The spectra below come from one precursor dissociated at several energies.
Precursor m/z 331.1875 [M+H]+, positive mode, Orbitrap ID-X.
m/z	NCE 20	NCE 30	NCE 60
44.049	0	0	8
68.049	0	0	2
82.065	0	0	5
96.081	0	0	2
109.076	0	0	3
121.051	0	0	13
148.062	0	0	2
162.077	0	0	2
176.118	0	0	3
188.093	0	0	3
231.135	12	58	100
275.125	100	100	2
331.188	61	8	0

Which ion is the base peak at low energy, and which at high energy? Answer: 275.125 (C12H15N6O2+) and 231.135 (C11H15N6+), respectively.
1. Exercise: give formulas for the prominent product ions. 275.125 C12H15N6O2+, 231.135 C11H15N6+, 121.051 C5H5N4+
2. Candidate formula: C16H22N6O2
3. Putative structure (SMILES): CC(C)(C)OC(=O)N1CC2CN(c3ccc4nncn4n3)CC2C1
